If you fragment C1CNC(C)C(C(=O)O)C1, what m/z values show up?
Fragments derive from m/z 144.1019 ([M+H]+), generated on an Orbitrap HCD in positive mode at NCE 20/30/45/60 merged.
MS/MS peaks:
42.0338 4
44.0495 7
55.0542 32
56.0494 19
58.0651 13
59.0491 5
70.0651 16
82.0652 6
98.0966 55
101.0600 5
126.0917 80
144.1024 100
